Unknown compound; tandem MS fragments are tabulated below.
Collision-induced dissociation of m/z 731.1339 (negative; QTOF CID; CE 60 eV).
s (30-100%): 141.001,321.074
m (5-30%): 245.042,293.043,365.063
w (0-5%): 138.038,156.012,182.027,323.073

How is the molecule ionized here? [2M-H]-. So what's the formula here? C16H18N2O4S2. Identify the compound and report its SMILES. O=C(O)c1ccc(S(=O)(=O)N2CCN(Cc3cccs3)CC2)cc1.
